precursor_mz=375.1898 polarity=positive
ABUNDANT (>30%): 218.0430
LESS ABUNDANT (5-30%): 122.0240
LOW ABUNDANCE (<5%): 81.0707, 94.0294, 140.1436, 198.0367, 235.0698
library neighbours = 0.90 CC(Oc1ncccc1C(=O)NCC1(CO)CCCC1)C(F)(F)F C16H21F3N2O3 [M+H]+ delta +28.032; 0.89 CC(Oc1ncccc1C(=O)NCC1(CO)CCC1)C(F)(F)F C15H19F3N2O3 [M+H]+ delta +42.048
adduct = [M+H]+
formula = C18H25F3N2O3
fragments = 235.0698 C9H10F3N2O2+, 218.0430 C9H7F3NO2+, 122.0240 C6H4NO2+
smiles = CC(Oc1ncccc1C(=O)NCC1(CCO)CCCCC1)C(F)(F)F
instrument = Bruker timsTOF Pro 2
collision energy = 40 eV
ccs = 179.8
